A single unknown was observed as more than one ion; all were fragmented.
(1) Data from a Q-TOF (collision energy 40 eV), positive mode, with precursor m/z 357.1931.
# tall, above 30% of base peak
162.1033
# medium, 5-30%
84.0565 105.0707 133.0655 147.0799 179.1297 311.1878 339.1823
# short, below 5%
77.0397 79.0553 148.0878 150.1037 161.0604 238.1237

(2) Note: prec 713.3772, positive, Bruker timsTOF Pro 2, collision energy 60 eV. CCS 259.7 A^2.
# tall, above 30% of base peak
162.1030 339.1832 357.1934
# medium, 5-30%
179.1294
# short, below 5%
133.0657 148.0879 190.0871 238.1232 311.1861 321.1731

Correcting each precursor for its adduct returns 356.1858 from 357.1931 as [M+H]+, 356.1850 from 713.3772 as [2M+H]+.
Question: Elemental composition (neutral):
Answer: C19H24N4O3
Question: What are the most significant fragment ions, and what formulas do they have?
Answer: from the [M+H]+ precursor, 339.1823 C19H23N4O2+; 179.1297 C9H15N4+; 162.1033 C9H12N3+; 133.0655 C9H9O+; 105.0707 C8H9+
Question: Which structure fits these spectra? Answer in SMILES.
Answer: Cn1cnnc1C1CC(O)C(CNC(=O)C2(Oc3ccccc3)CC2)C1
